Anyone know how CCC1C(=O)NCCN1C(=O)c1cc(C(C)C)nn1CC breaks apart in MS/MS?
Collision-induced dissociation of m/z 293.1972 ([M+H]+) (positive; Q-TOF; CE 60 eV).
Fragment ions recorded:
strong (>30%): 137.072 [C7H9N2O+]
medium (5-30%): 136.088 [C7H10N3+] 122.049 [C6H6N2O+] 94.053 [C5H6N2+] 95.025 [C4H3N2O+]
weak (<5%): 94.041 95.061 [C5H7N2+] 121.064
Ion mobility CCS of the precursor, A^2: 171.8
